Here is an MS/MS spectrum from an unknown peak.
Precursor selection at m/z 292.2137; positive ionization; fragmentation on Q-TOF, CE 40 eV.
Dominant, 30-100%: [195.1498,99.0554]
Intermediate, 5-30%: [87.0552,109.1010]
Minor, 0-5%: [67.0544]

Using [M+H]+, the arithmetic 292.2137 - 1.0073 gives 291.2064 Da for M.
Entry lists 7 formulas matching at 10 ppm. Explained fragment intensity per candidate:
C15H25N5O +1.8 ppm, 100%
C12H26FN5O2 -2.2 ppm, 100%
C13H30N3O2P -3.9 ppm, 42%
Fragment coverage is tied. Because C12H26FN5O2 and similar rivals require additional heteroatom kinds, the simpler C15H25N5O is chosen (+1.8 ppm; RDBE 6).
Key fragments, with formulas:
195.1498 C11H19N2O+, loss of C4H7N3
109.1010 C8H13+, loss of C7H13N5O
99.0554 C4H7N2O+, loss of C11H19N3
87.0552 C3H7N2O+, loss of C12H19N3
67.0544 C5H7+, loss of C10H19N5O
Spectrum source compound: CCc1nncn1CCNC(=O)N1CCC2CCCCC21, C15H25N5O.
